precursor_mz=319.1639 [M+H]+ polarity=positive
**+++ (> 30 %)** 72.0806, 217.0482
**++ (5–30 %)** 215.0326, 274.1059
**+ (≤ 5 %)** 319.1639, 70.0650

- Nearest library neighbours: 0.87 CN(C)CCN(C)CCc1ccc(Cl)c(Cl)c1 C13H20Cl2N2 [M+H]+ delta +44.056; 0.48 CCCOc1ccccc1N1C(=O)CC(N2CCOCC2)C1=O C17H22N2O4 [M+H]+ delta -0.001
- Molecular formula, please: C18H23FN2S
- SMILES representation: c1ccc(Sc2ccccc2F)c(CN(C)CCN(C)C)c1
- Instrument: Orbitrap ID-X
- Collision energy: NCE 30%
